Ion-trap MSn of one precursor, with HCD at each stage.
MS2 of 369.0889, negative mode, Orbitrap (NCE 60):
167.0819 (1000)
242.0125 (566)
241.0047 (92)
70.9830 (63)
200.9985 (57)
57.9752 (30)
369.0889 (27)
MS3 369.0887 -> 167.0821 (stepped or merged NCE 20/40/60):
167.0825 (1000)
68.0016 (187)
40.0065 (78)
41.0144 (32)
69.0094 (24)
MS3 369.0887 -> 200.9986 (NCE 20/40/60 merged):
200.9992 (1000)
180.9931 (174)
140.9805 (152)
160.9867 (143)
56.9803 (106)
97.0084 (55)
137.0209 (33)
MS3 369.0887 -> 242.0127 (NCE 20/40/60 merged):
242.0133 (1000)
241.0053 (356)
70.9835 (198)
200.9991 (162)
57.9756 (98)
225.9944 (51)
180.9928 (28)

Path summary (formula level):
C17H16F3N2O2S- -(C7H11O2)-> C10H5F3N2S-
1. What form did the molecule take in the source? [M-H]-
2. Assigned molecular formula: C17H17F3N2O2S
3. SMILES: CC1(C(=O)Nc2nc(-c3cccc(C(F)(F)F)c3)cs2)CCOCC1
